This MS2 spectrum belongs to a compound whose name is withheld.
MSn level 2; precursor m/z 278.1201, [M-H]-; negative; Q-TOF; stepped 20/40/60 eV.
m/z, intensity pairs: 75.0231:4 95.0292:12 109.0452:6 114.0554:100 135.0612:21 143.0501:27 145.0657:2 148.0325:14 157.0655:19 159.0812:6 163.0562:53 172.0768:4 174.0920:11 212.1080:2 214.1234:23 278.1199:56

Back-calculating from [M-H]-, 278.1201 + 1.0073 yields a neutral mass of 279.1274 Da.
18 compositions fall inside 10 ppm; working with C15H18FNO3 (+1.1 ppm; RDBE 7).
Candidate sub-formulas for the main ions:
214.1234 C14H16NO-, loss of CHFO2
163.0562 C10H8FO-, loss of C5H9NO2
143.0501 C10H7O-, loss of C5H10FNO2
135.0612 C9H8F-, loss of C6H9NO3
114.0554 C5H8NO2-, loss of C10H9FO
Answer: 2-{N-cyclopropyl-2-[(2-fluorophenyl)methyl]propanamido}acetic acid; C15H18FNO3; CC(Cc1ccccc1F)C(=O)N(CC(=O)O)C1CC1
